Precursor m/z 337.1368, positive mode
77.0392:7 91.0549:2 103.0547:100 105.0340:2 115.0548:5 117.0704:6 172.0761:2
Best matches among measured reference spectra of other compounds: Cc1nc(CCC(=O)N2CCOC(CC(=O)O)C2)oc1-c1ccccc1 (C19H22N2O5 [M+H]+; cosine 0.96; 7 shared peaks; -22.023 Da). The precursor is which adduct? [M+H]+. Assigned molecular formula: C17H18F2N2O3. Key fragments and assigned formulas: 77.0392 C3H6FO+. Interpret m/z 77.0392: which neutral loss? C14H13FN2O2. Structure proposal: c1(C)nc(CCC(=O)N2CC(O)(C(F)F)C2)oc1-c1ccccc1. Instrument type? Bruker timsTOF Pro 2. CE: 60 eV. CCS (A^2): 182.1.
